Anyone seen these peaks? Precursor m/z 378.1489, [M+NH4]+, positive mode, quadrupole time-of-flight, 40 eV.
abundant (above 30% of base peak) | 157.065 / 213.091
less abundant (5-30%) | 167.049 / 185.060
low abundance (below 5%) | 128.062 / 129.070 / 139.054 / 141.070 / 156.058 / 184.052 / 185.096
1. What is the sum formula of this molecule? C18H20N2O4S
2. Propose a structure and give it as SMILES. CCOc1ccc(Oc2ccc(S(=O)(=O)NC(C)CC#N)cc2)cc1
